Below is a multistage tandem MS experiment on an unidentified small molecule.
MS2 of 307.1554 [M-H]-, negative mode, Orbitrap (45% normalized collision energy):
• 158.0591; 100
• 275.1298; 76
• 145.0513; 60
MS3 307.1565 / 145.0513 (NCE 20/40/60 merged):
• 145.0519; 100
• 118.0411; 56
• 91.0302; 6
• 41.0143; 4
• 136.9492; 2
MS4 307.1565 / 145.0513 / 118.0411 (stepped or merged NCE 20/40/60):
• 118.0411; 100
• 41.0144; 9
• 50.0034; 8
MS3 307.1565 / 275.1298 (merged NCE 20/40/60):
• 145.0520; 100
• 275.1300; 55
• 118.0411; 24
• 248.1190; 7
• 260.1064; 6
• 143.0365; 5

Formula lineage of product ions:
C18H19N4O-, minus C11H14O gives C7H5N4-, minus CHN gives C6H4N3-
C18H19N4O-, minus CH4O gives C17H15N4-
Formula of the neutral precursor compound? C18H20N4O
Structure, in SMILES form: c1(C(CC)(CNc2ncnc3cnccc23)OC)ccccc1
